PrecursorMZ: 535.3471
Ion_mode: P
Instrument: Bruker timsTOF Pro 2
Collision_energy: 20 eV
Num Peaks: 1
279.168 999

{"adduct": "[2M+Na]+", "formula": "C13H24N2O3"}
